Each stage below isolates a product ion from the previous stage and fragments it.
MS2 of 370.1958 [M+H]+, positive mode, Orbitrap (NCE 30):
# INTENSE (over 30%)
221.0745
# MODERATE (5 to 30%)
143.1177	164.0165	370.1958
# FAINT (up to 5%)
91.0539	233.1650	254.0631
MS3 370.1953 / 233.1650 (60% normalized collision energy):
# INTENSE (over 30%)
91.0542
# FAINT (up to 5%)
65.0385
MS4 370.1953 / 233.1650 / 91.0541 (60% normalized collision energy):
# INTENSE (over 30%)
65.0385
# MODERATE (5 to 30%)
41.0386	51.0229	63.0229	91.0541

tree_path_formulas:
C21H28N3OS+, minus C7H7NS gives C14H21N2O+, minus C7H14N2O gives C7H7+
Question: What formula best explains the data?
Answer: C21H27N3OS
Question: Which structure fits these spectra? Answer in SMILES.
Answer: CC(C)N(CCCNC(=O)c1cc2sccc2n1C)Cc1ccccc1
